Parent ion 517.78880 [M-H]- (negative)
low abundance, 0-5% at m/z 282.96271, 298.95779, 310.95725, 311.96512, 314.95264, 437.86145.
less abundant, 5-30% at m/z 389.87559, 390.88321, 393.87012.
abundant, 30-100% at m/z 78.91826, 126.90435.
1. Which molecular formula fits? C15H8Br2INO2
2. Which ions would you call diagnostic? 126.90435 = iodide, 78.91826 = bromide
3. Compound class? Organoheterocyclic compounds > Indoles and derivatives > Indolines
4. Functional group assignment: lactam, phenol, benzene ring, aryl bromide
5. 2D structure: O=C1Nc2ccc(I)cc2C1=Cc1cc(Br)c(O)c(Br)c1
6. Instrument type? Orbitrap ID-X
7. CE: NCE 60
